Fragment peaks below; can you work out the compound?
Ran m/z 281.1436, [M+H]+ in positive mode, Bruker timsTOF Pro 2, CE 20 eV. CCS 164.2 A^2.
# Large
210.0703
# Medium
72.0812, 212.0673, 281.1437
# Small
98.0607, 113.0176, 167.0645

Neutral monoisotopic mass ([M+H]+): 281.1436 - 1.0073 = 280.1363 Da
18 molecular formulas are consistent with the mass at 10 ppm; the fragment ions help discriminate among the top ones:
C13H20N4OS +1.9 ppm, 95%
C12H22ClFN2O2 +3.4 ppm, 95%
C11H22FN2O3P +4.0 ppm, 95%
C10H18F2N4O3 +5.8 ppm, 95%
Spectrum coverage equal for C13H20N4OS and C10H18F2N4O3. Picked C13H20N4OS, +1.9 ppm, RDBE 6.
Interpretation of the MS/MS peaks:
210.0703 C9H12N3OS+, loss of C4H9N
167.0645 C8H11N2S+, loss of C5H10N2O
98.0607 C5H8NO+, loss of C8H13N3S
72.0812 C4H10N+, loss of C9H11N3OS
Assigned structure CN(C(=O)NC1CCN(c2nccs2)CC1)C1CC1; molecular formula C13H20N4OS.
